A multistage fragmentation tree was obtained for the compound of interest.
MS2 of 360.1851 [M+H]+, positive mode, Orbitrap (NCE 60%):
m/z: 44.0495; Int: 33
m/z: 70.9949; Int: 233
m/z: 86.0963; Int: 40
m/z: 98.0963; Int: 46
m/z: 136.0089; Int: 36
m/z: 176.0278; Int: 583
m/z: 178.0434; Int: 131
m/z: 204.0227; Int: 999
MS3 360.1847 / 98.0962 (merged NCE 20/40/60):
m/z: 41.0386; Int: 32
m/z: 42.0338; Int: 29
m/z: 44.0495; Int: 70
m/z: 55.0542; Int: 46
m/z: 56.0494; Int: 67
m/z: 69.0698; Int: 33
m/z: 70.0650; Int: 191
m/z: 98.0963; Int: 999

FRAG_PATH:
C18H26N5OS+, minus C12H14N4OS gives C6H12N+
Q: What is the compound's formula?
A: C18H25N5OS
Q: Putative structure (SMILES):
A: Cc1nc(-c2ncccn2)sc1C(=O)NCC1CCCN(C(C)C)C1
